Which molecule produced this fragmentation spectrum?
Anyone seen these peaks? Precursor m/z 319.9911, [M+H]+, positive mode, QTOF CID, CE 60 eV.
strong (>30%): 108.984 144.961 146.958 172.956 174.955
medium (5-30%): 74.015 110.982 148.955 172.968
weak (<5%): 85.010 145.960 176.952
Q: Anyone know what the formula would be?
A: C12H11Cl2NO3S
Q: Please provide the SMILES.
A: O=C(NC1(C(=O)O)CCSC1)c1ccc(Cl)cc1Cl
